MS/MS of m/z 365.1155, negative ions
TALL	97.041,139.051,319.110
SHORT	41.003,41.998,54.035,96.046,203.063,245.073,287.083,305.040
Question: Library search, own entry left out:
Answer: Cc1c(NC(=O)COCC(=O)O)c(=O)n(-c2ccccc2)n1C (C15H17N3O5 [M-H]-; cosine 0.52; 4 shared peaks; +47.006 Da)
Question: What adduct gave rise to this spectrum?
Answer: [M+HCOO]-
Question: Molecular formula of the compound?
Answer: C16H17FN2O4
Question: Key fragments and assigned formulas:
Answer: 319.110 C16H16FN2O4-; 139.051 C6H7N2O2-; 97.041 C4H5N2O-; 41.998 CNO-
Question: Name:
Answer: methyl 4-(3-fluorophenyl)-3,6-dihydroxy-6-methyl-4,5,6,7-tetrahydro-1H-indazole-5-carboxylate
Question: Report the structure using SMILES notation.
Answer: COC(=O)C1C(c2cccc(F)c2)c2c([nH][nH]c2=O)CC1(C)O
Question: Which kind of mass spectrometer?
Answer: Orbitrap ID-X, MSn scans merged into one pseudo-MS2
Question: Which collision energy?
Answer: NCE 15/20/40/60 merged
